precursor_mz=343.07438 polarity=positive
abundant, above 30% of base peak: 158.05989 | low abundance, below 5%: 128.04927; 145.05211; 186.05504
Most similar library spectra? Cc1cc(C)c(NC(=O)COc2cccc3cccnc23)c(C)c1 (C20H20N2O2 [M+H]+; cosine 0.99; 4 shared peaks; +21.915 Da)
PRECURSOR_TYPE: [M+H]+
MolecularFormula: C17H14N2O4S
Elemental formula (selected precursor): C17H15N2O4S+
Fragment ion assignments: 158.05989 C10H8NO+; 145.05211 C9H7NO+; 128.04927 C9H6N+
Present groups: ester; amide; methoxy; benzene ring; pyridine; thiophene
Proposed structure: COC(=O)c1sccc1NC(=O)COc1cccc2cccnc12
Which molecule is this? methyl 3-{[(8-quinolinyloxy)acetyl]amino}-2-thiophenecarboxylate
Instrument: Orbitrap ID-X
Which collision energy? NCE 60
